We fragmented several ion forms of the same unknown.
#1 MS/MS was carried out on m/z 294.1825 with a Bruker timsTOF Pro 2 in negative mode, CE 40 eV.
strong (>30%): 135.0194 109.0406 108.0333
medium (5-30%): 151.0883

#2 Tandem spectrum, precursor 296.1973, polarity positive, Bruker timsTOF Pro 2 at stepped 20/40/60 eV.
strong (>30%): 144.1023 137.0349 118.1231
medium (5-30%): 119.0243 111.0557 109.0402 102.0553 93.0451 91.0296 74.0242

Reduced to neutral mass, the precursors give 295.1898 from 294.1825 as [M-H]-, 295.1900 from 296.1973 as [M+H]+.
Question: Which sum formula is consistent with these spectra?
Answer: C15H25N3O3
Question: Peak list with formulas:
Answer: from the [M-H]- precursor, 151.0883 C8H11N2O-, 135.0194 C6H3N2O2-, 109.0406 C5H5N2O-, 108.0333 C5H4N2O-
Question: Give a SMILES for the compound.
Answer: CC(C)Oc1ncccc1NC(=O)N(CCCO)C(C)C
